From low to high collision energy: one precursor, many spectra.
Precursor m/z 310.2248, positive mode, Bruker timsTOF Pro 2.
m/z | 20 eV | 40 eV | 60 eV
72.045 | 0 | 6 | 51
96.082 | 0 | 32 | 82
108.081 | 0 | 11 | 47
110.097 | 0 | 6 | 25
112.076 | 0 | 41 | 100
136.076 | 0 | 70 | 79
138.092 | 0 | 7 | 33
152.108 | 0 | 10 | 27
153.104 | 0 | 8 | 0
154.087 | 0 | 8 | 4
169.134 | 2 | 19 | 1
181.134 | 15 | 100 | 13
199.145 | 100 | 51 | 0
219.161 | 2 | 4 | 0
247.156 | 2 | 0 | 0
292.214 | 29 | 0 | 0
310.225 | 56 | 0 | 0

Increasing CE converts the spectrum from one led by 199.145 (C10H19N2O2+) to one led by 112.076 (C6H10NO+).
{"adduct": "[M+H]+", "fragments": "292.214 C15H26N5O+; 199.145 C10H19N2O2+; 181.134 C10H17N2O+; 169.134 C9H17N2O+; 152.108 C9H14NO+; 138.092 C8H12NO+; 136.076 C8H10NO+; 112.076 C6H10NO+", "formula": "C15H27N5O2", "smiles": "CC(C)n1ncnc1CN1CCCC(O)(CC(=O)N(C)C)C1", "name": "2-(3-hydroxy-1-{[1-(propan-2-yl)-1H-1,2,4-triazol-5-yl]methyl}piperidin-3-yl)-N,N-dimethylacetamide"}
